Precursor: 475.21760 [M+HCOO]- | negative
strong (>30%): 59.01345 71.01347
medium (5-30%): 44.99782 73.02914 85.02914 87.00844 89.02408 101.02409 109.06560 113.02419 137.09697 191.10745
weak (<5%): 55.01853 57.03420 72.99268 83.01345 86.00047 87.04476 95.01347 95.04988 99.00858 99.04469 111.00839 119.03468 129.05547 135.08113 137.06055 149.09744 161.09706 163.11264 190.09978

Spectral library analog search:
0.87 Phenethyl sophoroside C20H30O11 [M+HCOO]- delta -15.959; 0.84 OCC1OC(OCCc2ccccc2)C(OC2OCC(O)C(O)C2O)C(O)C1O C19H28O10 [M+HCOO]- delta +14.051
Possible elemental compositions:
C26H30N4S (+0.6 ppm), C14H31FN6O8 (+1.5 ppm), C21H34O9 (-2.1 ppm), C17H30F4N4O4 (-2.1 ppm), C19H34ClF3N2O3 (-3.7 ppm); 57 CHNOPSFCl formulas within 5 ppm
Predicted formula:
C21H34O9
Precursor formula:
C22H35O11-
Which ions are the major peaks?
191.10745 C12H15O2-; 109.06560 C7H9O-; 101.02409 C4H5O3-; 89.02408 C3H5O3-; 87.00844 C3H3O3-; 73.02914 C3H5O2-; 71.01347 C3H3O2-; 59.01345 C2H3O2-
Chemotaxonomic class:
Lipids and lipid-like molecules > Prenol lipids > Terpene glycosides
Pathway, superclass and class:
Terpenoids > Sesquiterpenoids > Guaiane sesquiterpenoids
Top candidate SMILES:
OC1C(CO)OC(OC2CC(C)C3CC(=O)C(C)=C3CC2(O)C(C)(C)O)C(O)C1O
Instrument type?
Orbitrap ID-X
Collision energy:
60% (normalized)
